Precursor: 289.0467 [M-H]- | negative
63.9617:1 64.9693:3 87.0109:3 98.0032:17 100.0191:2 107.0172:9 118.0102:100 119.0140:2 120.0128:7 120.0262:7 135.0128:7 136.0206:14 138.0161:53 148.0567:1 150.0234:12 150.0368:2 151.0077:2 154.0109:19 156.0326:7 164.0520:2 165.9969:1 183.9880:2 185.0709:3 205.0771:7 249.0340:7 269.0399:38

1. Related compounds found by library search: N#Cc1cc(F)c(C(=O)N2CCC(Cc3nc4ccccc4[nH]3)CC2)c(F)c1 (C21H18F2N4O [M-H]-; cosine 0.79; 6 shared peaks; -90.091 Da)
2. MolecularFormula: C11H12F2N2O3S
3. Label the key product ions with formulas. 269.0399 C11H10FN2O3S-; 249.0340 C11H9N2O3S-; 150.0234 C4H8NO3S-; 138.0161 C7H2F2N-; 135.0128 C4H7O3S-; 118.0102 C7HFN-; 107.0172 C3H7O2S-; 98.0032 C7N-
4. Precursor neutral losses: FH (hydrogen fluoride) to 269.0399
5. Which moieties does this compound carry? alcohol; nitrile; sulfonamide; benzene ring; aryl fluoride
6. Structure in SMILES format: CCC(CO)NS(=O)(=O)c1c(F)cc(C#N)cc1F
7. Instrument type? Bruker timsTOF Pro 2
8. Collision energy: 20/40/60 eV combined
9. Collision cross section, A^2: 219.0
